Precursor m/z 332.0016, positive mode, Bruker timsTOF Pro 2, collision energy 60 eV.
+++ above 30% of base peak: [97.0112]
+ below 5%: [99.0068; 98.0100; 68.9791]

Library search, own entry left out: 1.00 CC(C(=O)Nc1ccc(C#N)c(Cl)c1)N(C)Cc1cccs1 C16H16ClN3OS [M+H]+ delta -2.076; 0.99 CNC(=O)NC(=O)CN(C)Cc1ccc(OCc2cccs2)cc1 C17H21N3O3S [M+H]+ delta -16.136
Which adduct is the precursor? [M+H]+
What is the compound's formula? C12H11Cl2N3O2S
Compound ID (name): 2-(4,5-dichloro-6-oxo-1,6-dihydropyridazin-1-yl)-N-methyl-N-[(thiophen-2-yl)methyl]acetamide
Suggested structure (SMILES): c1csc(CN(C)C(=O)Cn2ncc(Cl)c(Cl)c2=O)c1
